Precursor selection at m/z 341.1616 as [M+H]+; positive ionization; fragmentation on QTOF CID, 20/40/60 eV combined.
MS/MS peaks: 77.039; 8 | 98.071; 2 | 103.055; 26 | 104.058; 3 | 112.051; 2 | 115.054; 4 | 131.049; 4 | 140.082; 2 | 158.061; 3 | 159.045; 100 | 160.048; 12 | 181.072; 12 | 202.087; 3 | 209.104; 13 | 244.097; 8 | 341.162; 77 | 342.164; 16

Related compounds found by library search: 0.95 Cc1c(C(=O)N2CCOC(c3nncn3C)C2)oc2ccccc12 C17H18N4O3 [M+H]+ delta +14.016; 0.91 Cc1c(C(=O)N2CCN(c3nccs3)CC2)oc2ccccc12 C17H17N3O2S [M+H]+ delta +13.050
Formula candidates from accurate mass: C15H21FN4O4 (-1.1 ppm), C18H20N4O3 (+2.3 ppm), C15H30ClO4P (-7.9 ppm); 48 CHNOPSFCl formulas within 10 ppm
What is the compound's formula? C18H20N4O3
Annotated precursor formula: C18H21N4O3+
Diagnostic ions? 77.039 = phenyl
What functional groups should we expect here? amide, benzene ring, morpholine, furan
Can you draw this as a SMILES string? CCn1cnnc1C1CN(C(=O)c2oc3ccccc3c2C)CCO1
Identify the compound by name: 2-(4-ethyl-4H-1,2,4-triazol-3-yl)-4-(3-methyl-1-benzofuran-2-carbonyl)morpholine
